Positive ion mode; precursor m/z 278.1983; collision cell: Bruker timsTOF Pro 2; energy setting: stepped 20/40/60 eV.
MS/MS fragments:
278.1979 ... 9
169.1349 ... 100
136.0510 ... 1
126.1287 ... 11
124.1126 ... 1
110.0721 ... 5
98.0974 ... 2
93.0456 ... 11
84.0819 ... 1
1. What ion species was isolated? [M+H]+
2. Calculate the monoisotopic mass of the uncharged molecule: 277.1903
3. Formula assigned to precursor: C14H24N5O+
4. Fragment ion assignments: 169.1349 C9H17N2O+; 126.1287 C8H16N+; 110.0721 C5H8N3+; 93.0456 C5H5N2+
5. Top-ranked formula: C14H23N5O
6. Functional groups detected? tertiary amine; urea; piperidine
7. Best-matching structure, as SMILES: CCN1CCC(CNC(=O)NCc2cnccn2)CC1
